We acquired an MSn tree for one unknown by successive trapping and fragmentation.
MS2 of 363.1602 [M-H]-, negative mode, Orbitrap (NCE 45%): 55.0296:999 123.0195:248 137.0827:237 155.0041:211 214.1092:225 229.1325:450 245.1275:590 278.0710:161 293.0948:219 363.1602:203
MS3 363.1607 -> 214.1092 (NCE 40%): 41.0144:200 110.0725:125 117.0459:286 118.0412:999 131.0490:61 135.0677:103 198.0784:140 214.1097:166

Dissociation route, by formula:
C16H23N6O2S- -(C5H11NO2S)-> C11H12N5-
{"formula": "C16H24N6O2S", "name": "N-{[4-methyl-5-(propan-2-yl)-4H-1,2,4-triazol-3-yl]methyl}-5-(pyrrolidine-1-sulfonyl)pyridin-2-amine", "smiles": "CC(C)c1nnc(CNc2ccc(S(=O)(=O)N3CCCC3)cn2)n1C"}
